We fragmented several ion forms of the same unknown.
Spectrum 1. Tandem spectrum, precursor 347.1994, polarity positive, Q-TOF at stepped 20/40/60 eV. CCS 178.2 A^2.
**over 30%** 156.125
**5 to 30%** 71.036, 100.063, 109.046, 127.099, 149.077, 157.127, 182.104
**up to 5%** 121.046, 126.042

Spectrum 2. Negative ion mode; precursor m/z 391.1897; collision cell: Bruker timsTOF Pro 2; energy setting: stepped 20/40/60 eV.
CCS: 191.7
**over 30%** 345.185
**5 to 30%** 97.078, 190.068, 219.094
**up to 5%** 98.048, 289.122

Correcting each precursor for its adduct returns 346.1921 from 347.1994 as [M+H]+, 346.1915 from 391.1897 as [M+HCOO]-.
Elemental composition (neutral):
C17H23FN6O
Key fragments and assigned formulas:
from the [M+H]+ precursor, 156.125 C6H14N5+; 149.077 C10H10F+; 127.099 C5H11N4+; 109.046 C7H6F+; 71.036 CH3N4+
Proposed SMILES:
CCCCn1nnnc1CNC(=O)NCC1(c2cccc(F)c2)CC1
